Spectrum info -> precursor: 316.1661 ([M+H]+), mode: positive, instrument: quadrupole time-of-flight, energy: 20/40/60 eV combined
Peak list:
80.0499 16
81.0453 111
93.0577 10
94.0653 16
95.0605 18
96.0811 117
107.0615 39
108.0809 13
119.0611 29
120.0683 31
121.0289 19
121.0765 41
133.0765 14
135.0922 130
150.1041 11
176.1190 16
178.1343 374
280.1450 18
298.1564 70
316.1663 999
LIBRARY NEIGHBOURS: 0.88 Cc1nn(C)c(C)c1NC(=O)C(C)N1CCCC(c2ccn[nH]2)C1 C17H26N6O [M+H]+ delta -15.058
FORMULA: C17H21N3O3
GROUPS: carboxylic acid; tertiary amine; benzene ring; piperidine; pyrazole
SMILES: O=C(O)c1ccccc1OCCN1CCCC(c2ccn[nH]2)C1
